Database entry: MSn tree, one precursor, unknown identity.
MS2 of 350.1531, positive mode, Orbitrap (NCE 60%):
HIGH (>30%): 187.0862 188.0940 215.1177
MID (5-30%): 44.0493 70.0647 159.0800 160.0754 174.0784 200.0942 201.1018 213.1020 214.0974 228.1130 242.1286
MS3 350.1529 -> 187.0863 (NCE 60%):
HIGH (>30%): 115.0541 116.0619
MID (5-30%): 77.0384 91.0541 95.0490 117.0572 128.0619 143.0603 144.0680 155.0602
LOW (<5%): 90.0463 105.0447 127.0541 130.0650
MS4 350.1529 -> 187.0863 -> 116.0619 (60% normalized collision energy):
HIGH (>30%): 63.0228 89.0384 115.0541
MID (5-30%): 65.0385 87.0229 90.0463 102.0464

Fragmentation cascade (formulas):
C17H24N3O3S+ -(C6H13NO2S)-> C11H11N2O+
1. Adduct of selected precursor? [M+H]+
2. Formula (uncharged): C17H23N3O3S
3. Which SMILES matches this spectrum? CCCS(=O)(=O)N1CCCn2nc(-c3cccc(OC)c3)cc2C1
4. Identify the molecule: 2-(3-METHOXYPHENYL)-5-(PROPANE-1-SULFONYL)-4H,5H,6H,7H,8H-PYRAZOLO[1,5-A][1,4]DIAZEPINE
